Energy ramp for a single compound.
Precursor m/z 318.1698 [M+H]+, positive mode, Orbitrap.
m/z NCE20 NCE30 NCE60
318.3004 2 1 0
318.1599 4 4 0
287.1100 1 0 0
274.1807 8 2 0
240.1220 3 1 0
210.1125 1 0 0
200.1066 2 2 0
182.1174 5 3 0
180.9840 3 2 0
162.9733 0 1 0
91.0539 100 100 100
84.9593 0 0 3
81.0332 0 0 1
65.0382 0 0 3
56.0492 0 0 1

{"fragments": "91.0539 C7H7+", "formula": "C18H23NO4", "smiles": "O=C(O)C1CC(C2CCN(C(=O)OCc3ccccc3)CC2)C1"}
